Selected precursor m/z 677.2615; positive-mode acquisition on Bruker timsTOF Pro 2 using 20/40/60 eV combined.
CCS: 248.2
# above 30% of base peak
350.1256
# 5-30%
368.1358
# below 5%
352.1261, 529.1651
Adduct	[2M+Na]+
Formula	C15H22ClN3O3
